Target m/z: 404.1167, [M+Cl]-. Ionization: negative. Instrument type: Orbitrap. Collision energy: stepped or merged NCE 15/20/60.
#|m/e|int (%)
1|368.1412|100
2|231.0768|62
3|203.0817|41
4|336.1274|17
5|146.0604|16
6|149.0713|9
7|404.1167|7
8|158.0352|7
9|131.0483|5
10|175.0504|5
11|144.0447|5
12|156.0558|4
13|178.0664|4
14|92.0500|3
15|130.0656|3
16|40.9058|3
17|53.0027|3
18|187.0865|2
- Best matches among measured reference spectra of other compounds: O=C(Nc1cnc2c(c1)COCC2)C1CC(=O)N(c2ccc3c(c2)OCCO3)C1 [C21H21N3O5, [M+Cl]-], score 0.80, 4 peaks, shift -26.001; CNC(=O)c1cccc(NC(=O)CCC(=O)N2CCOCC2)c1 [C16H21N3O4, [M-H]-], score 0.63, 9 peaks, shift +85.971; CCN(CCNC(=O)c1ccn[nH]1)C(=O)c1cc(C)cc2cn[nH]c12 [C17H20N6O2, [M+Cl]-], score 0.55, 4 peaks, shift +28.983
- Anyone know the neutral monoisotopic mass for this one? 369.1489
- Formulas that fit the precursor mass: C13H25F2N5OS2 (+1.2 ppm), C10H23F4N5O3S (+4.1 ppm), C20H20FN3O3 (-4.3 ppm); 38 CHNOPSFCl formulas within 5 ppm
- Candidate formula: C20H20FN3O3
- Substructures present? amide; lactam; benzene ring; aryl fluoride
- 2D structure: c1ccc(NC(=O)C2CC(=O)N(c3ccc(F)c(C)c3)C2)cc1C(=O)NC
